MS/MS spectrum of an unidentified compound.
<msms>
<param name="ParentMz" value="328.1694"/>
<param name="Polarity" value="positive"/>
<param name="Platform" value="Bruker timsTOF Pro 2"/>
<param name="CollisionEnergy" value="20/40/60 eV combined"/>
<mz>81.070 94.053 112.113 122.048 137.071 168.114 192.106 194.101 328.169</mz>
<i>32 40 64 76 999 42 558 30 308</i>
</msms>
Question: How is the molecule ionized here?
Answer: [M+H]+
Question: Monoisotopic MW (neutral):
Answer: 327.1617
Question: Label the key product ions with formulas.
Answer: 192.106 C8H18NO2S+; 168.114 C8H14N3O+; 137.071 C7H9N2O+; 122.048 C6H6N2O+; 112.113 C7H14N+; 94.053 C5H6N2+; 81.070 C6H9+
Question: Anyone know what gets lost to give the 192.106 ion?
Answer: C7H8N2O
Question: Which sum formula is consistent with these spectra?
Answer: C15H25N3O3S
Question: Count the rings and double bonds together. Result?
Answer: 5
Question: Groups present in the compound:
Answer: amide; pyrazole
Question: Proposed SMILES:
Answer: C(=O)(c1cc(C(C)C)[nH]n1)N(C)C1CCCCC1S(C)(=O)=O
Question: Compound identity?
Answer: N-(2-methanesulfonylcyclohexyl)-N-methyl-5-(propan-2-yl)-1H-pyrazole-3-carboxamide
